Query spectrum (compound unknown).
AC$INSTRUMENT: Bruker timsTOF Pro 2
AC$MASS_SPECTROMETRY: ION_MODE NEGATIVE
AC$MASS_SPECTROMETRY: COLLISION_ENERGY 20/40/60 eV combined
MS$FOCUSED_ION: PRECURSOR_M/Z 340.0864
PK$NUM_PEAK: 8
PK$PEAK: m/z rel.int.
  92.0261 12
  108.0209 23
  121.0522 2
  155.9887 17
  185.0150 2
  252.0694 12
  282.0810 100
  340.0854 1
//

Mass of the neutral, [M-H]- basis: 340.0864 + 1.0073 = 341.0937 Da
Even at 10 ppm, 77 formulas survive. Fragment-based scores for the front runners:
C15H19NO6S +1.1 ppm, 100%
C17H16N3O3P +2.2 ppm, 100%
C16H15N5O2S -2.8 ppm, 100%
C12H17F2NO8 +4.3 ppm, 100%
Equal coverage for C15H19NO6S and C17H16N3O3P in the MS/MS; the formula we report is C15H19NO6S (+1.1 ppm, RDBE 7).
Proposed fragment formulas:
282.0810 C13H16NO4S-, loss of C2H2O2
252.0694 C12H14NO3S-, loss of C3H4O3
155.9887 C6H4O3S-, loss of C9H14NO3
92.0261 C6H4O-, loss of C9H14NO5S
Candidate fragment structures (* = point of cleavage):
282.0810 *Oc1ccc(S(=O)(=O)N(C)CC2=CCCOC2)cc1
252.0694 *c1ccc(S(=O)(=O)N(*)CC2=CCCOC2)cc1
155.9887 *Oc1ccc(S(*)(=O)=O)cc1
92.0261 *Oc1ccc(*)cc1
Compound: CN(CC1=CCCOC1)S(=O)(=O)c1ccc(OCC(=O)O)cc1; Formula: C15H19NO6S
